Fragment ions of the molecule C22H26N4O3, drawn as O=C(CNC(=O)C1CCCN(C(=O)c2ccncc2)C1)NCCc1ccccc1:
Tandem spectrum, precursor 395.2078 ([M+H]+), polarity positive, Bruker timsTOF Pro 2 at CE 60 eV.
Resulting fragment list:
78.0346:43[C5H4N+] 80.0504:3[C5H6N+] 105.0704:16[C8H9+] 106.0293:100[C6H4NO+] 135.0558:3[C7H7N2O+] 189.1029:11[C11H13N2O+] 246.1243:2[C13H16N3O2+]
CCS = 189.6
